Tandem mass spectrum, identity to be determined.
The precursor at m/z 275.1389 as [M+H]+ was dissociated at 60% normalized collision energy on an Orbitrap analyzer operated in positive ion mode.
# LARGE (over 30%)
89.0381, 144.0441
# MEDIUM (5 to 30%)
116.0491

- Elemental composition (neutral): C15H18N2O3
- Structure, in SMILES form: CCCCC(NC(=O)c1cc2ccccc2[nH]1)C(=O)O
